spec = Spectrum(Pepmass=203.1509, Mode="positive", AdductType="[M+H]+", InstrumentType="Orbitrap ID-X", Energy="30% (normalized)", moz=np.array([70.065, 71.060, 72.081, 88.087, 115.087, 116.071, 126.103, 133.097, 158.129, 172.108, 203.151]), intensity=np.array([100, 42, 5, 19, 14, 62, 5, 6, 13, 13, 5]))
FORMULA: C8H18N4O2
NAME: Symmetric dimethylarginine
SMILES: N(CCCC(N)C(=O)O)C(=NC)NC
